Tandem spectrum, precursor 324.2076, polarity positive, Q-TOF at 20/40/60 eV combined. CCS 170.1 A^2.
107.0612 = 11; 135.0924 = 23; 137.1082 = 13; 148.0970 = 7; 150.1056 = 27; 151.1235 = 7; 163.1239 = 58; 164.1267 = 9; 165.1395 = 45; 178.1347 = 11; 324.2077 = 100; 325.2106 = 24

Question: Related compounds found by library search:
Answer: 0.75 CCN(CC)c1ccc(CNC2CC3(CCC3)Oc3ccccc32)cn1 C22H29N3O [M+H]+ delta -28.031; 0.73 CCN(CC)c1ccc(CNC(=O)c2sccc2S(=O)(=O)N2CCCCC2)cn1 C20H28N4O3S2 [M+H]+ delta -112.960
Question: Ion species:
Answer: [M+H]+
Question: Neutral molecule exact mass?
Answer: 323.1998
Question: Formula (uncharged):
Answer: C20H25N3O
Question: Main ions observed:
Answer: 178.1347 C10H16N3+, 165.1395 C10H17N2+, 163.1239 C10H15N2+, 151.1235 C9H15N2+, 137.1082 C8H13N2+, 135.0924 C8H11N2+, 107.0612 C6H7N2+
Question: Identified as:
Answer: 5-({[(2H-chromen-3-yl)methyl]amino}methyl)-N,N-diethylpyridin-2-amine
Question: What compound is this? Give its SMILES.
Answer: c1(CNCC2=Cc3ccccc3OC2)ccc(N(CC)CC)nc1
